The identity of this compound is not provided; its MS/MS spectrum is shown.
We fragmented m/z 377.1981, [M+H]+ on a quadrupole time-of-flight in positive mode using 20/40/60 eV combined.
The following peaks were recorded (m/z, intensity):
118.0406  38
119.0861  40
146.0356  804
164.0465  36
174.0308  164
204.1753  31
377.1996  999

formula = C22H24N4O2
rdbe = 13
groups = amide, benzene ring, pyridine, piperidine, pyrimidine
smiles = Cc1ccc(CC2CCN(C(=O)c3cc4c(=O)[nH]cnc4cn3)CC2)cc1C
